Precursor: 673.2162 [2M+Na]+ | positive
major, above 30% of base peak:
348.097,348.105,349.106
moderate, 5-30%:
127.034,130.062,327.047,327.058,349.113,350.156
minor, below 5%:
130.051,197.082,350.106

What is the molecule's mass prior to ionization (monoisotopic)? 325.1126. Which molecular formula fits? C16H17F2NO4. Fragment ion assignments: 130.062 C7H9NNa+, 130.051 C5H8NO3+. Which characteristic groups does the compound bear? carboxylic acid, amide, benzene ring, aryl fluoride. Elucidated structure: O=C(O)C1CC1C(=O)NC1(c2ccc(F)cc2F)CCOCC1. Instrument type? Bruker timsTOF Pro 2. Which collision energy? 40 eV. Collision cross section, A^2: 241.8.
